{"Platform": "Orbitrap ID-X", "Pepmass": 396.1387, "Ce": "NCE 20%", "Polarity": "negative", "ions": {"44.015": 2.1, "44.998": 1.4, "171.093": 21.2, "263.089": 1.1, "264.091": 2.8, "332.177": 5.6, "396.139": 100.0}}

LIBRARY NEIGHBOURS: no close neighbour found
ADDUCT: [M-H]-
FORMULA: C21H23N3O3S
SMILES: CC(=O)c1ccc(S(=O)(=O)NCCn2nc(C)c(-c3ccccc3)c2C)cc1
